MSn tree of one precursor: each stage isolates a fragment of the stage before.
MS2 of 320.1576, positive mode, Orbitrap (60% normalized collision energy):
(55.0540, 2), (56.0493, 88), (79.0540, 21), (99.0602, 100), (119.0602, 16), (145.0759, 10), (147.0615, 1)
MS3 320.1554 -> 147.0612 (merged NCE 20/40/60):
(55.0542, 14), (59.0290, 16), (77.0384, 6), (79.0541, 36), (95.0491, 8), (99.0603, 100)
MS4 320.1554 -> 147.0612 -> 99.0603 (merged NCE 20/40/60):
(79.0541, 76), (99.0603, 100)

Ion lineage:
C17H20F2N3O+ -(C10H11N3)-> C7H9F2O+ -(CHFO)-> C6H8F+
adduct: [M+H]+
formula: C17H19F2N3O
smiles: O=C(C1CCC(F)(F)CC1)N1CC(n2cnc3ccccc32)C1
